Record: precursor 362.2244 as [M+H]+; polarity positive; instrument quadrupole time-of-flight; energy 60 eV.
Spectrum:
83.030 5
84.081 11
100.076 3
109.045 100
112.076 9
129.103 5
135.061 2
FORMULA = C20H28FN3O2
SMILES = c1cc(C(NC(C)C(=O)N2CCCC(C(N)=O)C2)C2CCC2)ccc1F
